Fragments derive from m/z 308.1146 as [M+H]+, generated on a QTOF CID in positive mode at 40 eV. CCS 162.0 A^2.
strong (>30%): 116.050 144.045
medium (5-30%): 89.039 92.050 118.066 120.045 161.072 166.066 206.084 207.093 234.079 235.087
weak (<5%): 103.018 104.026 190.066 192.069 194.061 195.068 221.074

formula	C16H13N5O2
smiles	NC(=O)c1cccc(NC(=O)c2ccccc2-n2ccnn2)c1
name	N-(3-carbamoylphenyl)-2-(1H-1,2,3-triazol-1-yl)benzamide
